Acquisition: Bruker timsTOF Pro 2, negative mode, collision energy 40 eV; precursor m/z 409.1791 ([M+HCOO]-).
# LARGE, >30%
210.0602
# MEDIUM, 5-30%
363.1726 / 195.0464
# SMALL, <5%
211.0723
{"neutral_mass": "364.1821", "formula": "C19H28N2O3S", "rdbe": "7", "smiles": "CCCNC(=O)C1CCN(S(=O)(=O)c2ccc3c(c2)CCCC3)CC1", "name": "N-propyl-1-(5,6,7,8-tetrahydronaphthalene-2-sulfonyl)piperidine-4-carboxamide"}
